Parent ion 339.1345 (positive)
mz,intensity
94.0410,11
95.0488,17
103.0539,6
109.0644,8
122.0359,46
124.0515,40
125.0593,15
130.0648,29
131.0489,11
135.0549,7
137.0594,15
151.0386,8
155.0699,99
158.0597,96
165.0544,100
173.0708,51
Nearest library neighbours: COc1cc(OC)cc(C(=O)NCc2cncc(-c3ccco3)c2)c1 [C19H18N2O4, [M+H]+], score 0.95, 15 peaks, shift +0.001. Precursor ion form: [M+H]+. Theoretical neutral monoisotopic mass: 338.1267. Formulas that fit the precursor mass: C13H24Cl2N4O2 (-1.2 ppm), C9H22ClF3N6S (+1.5 ppm), C19H18N2O4 (+1.7 ppm); 33 CHNOPSFCl formulas within 5 ppm. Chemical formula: C19H18N2O4. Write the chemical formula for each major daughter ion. 173.0708 C10H9N2O+; 165.0544 C9H9O3+; 158.0597 C10H8NO+. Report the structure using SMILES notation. COc1cc(OC)cc(C(=O)NCc2ccc(-c3ccoc3)nc2)c1. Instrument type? Orbitrap ID-X. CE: NCE 60.
